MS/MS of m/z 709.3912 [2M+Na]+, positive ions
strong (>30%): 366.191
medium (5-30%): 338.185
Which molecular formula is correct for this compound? C18H25N5O2. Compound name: N-{1-[2-(3-hydroxy-3-methylbutyl)-2H-1,2,3,4-tetrazol-5-yl]cyclopentyl}benzamide. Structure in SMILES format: CC(C)(O)CCn1nnc(C2(NC(=O)c3ccccc3)CCCC2)n1. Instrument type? Bruker timsTOF Pro 2. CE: 40 eV. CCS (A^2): 258.9.
